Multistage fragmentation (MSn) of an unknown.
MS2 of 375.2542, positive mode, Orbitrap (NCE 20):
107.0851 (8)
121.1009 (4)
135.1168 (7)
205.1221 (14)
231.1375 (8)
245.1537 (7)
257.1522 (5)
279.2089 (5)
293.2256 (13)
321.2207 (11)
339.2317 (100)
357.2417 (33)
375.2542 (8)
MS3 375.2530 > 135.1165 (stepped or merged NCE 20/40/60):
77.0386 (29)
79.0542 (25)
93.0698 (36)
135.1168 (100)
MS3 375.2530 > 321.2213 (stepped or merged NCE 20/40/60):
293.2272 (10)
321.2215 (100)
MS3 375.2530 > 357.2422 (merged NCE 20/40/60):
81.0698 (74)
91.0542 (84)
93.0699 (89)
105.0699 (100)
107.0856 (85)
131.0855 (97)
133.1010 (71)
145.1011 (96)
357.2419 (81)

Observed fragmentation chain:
C23H35O4+ -(C13H20O4)-> C10H15+
C23H35O4+ -(H6O3)-> C23H29O+
C23H35O4+ -(H2O)-> C23H33O3+
adduct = [M+H]+
formula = C23H34O4
class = Lipids and lipid-like molecules > Steroids and steroid derivatives > Steroid lactones
smiles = CC12CCC(O)CC1CCC1C2CCC2(C)C(C3=CC(=O)OC3)CCC12O
name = Uzarigenin
main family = Apocynaceae
